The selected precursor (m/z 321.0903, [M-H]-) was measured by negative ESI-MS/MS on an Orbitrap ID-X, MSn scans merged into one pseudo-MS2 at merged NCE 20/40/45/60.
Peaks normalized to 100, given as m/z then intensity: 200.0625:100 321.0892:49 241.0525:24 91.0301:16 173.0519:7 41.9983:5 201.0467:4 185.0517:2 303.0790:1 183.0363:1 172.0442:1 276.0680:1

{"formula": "C16H11FN6O", "smiles": "O=C(NNc1nc2cc(F)ccc2n2cccc12)c1cnccn1"}
